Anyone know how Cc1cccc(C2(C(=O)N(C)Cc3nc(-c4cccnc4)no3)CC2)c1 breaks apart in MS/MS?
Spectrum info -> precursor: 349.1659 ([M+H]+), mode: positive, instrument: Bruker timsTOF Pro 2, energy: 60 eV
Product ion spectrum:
78.034 9 C5H4N+
91.054 44 C7H7+
105.045 100
115.055 13 C9H7+
116.062 24 C9H8+
121.040 4
128.062 3 C10H8+
129.071 11 C10H9+
131.086 26 C10H11+
148.051 2 C7H6N3O+
